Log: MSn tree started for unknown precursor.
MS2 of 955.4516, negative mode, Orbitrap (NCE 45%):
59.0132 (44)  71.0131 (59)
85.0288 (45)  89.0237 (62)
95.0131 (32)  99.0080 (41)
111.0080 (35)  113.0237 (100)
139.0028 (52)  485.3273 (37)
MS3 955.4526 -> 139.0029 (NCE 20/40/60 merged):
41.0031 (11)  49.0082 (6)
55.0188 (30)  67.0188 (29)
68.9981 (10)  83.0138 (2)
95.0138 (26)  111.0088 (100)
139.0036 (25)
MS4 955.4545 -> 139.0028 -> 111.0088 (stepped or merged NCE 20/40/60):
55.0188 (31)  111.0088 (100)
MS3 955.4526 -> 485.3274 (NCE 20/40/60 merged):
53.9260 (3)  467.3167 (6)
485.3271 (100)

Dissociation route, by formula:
C47H71O20- -(C17H26O15)-> C30H45O5-
Q: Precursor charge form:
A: [M-H]-
Q: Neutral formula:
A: C47H72O20
Q: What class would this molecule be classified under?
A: Steroids and steroid derivatives
Q: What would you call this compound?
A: Celosin H
Q: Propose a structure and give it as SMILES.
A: C1(OC2OCC(O)C(O)C2O)C(O)C(OC2C(O)CC3(C)C(CCC4(C)C3CC=C3C5CC(C)(C)CCC5(C(=O)OC5OC(CO)C(O)C(O)C5O)CCC34C)C2(C)C=O)OC(C(=O)O)C1O
